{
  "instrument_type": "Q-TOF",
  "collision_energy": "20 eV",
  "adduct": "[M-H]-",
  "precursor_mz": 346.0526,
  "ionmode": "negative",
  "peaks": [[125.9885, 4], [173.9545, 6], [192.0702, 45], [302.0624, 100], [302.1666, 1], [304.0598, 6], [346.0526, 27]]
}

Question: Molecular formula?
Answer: C14H18ClNO5S
Question: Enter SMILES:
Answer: CC1CCN(S(=O)(=O)c2cc(Cl)cc(C(=O)O)c2)CC(C)O1
